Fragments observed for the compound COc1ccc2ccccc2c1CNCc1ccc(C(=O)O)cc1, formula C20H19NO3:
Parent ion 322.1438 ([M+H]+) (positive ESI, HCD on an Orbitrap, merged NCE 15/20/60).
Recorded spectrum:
peak_mz              RelativeIntensity
-----------------------------------------
115.0539             96
128.0618             26
141.0696             790
143.0853             39
171.0804             1000
